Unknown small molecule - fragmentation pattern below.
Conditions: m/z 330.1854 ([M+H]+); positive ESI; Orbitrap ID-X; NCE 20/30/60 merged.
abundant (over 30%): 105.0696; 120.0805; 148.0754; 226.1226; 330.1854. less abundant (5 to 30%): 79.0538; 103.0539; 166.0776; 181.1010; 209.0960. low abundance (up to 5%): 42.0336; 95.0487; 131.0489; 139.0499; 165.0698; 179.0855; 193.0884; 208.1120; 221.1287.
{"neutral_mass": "329.1780", "fragments": "226.1226 C15H16NO+; 148.0754 C9H10NO+; 105.0696 C8H9+", "formula": "C23H23NO", "groups": "amide, benzene ring", "name": "2,2-diphenyl-N-(1-phenylethyl)propanamide", "smiles": "CC(NC(=O)C(C)(c1ccccc1)c1ccccc1)c1ccccc1"}
